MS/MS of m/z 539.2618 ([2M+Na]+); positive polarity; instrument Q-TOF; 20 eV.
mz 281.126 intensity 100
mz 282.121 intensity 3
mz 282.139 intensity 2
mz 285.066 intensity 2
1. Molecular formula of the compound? C15H18N2O2
2. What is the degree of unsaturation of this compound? 8
